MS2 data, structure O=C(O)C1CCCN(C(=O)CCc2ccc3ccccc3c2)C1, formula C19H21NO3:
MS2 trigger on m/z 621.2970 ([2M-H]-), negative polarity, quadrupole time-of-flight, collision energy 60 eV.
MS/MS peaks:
128.072 100
155.087 15
181.066 3
198.092 12
266.155 65
310.145 25
CCS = 244.5
